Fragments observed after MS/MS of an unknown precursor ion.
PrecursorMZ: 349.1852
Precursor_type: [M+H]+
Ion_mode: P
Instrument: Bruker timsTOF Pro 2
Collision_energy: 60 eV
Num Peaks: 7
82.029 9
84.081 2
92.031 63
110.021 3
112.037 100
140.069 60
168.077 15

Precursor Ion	C15H24F3N4O2+
Fragments	168.077 C7H10N3O2+, 140.069 C5H9F3N+, 112.037 C3H5F3N+, 92.031 C3H4F2N+
Formula	C15H23F3N4O2
Rdbe	5
Smiles	CCN(CC1CCN(c2cc(=O)n(C)c(=O)n2C)C1)CC(F)(F)F
